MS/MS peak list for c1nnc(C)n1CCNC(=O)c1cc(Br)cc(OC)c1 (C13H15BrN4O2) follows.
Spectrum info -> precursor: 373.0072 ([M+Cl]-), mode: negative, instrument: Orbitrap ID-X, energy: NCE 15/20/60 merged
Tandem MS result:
Peak m/z: 69.0201 82.0405 337.0307 373.0073 70.0171 269.0016
Relative: 999 557 543 233 105 37
ann: - [C3H4N3-] [C13H14BrN4O2-] - - -
